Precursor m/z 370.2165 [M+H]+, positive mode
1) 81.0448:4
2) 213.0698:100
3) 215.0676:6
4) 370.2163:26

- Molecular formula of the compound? C18H31N3O3S
- Major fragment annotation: 81.0448 C4H5N2+
- Mass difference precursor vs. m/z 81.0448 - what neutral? C14H27NO3S
- Structure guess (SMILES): n1cc(CNCC2CCOC2C(C)(C)C)cn1C1(C)CCS(=O)(=O)C1
- Which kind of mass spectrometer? Bruker timsTOF Pro 2
- Collision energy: 20 eV
- CCS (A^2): 189.3
